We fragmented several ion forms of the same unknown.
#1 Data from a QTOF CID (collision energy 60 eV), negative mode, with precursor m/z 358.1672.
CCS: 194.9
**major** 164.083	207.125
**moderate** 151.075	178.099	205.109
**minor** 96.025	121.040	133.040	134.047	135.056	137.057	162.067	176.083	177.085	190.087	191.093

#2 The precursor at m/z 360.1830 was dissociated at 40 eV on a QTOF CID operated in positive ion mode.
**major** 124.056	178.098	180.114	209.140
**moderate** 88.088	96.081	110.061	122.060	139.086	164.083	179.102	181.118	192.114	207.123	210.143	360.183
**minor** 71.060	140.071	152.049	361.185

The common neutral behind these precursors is 359.1745 from 358.1672 as [M-H]-, 359.1757 from 360.1830 as [M+H]+.
{"formula": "C18H22FN5O2", "fragments": "from the [M+H]+ precursor, 207.123 C10H15N4O+, 178.098 C9H12N3O+, 124.056 C7H7FN+, 122.060 C7H8NO+, 96.081 C6H10N+", "smiles": "CN(C)c1nc(O)cc(C2CCN(C(=O)CCc3cncc(F)c3)C2)n1"}
